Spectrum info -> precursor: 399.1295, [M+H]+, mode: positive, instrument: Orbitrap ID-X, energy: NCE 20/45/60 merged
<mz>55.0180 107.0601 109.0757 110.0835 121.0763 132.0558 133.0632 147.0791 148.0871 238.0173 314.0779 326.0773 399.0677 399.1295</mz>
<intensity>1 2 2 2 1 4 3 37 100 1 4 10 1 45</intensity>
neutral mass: 398.1224
precursor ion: C17H21F2N4O3S+
fragments: 326.0773 C14H14F2N3O2S+; 314.0779 C13H14F2N3O2S+; 148.0871 C8H10N3+; 147.0791 C8H9N3+; 132.0558 C7H6N3+
formula: C17H20F2N4O3S
rdbe: 9
groups: amide, sulfonamide, benzene ring, imidazole, aryl fluoride
smiles: CCC(=O)NCc1nc2c(n1C)CN(S(=O)(=O)c1ccc(F)cc1F)CC2
name: N-{[5-(2,4-DIFLUOROBENZENESULFONYL)-3-METHYL-3H,4H,5H,6H,7H-IMIDAZO[4,5-C]PYRIDIN-2-YL]METHYL}PROPANAMIDE
